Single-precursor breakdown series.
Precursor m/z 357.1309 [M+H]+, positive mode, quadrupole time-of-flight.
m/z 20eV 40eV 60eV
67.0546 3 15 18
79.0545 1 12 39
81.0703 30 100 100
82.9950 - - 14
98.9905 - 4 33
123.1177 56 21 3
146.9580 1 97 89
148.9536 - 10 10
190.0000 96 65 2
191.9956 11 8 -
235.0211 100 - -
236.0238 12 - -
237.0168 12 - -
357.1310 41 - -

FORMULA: C16H24N2O3S2
SMILES: CC(NC(=O)CN(C)S(=O)(=O)c1cccs1)C1CC2CCC1C2
NAME: N-(1-{bicyclo[2.2.1]heptan-2-yl}ethyl)-2-(N-methylthiophene-2-sulfonamido)acetamide
